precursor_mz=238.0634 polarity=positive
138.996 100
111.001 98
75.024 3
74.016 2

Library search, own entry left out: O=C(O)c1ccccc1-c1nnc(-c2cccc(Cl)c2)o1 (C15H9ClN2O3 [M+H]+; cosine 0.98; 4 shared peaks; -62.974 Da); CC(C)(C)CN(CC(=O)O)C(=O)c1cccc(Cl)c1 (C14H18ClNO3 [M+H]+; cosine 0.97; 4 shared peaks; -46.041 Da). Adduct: [M+H-CH3OH]+. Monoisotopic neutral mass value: 269.0819. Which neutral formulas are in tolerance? C6H16ClN7OS (-0.8 ppm), C13H16ClNO3 (+1.7 ppm), C8H17Cl2N5O (+4.9 ppm); 24 CHNOPSFCl formulas within 10 ppm. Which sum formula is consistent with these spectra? C13H16ClNO3. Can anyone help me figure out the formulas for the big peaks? 138.996 C7H4ClO+, 111.001 C6H4Cl+. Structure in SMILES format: COC(=O)C(C)(C)CNC(=O)c1cccc(Cl)c1. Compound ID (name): methyl 3-[(3-chlorophenyl)formamido]-2,2-dimethylpropanoate. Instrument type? Bruker timsTOF Pro 2. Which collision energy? 40 eV. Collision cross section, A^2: 163.1.
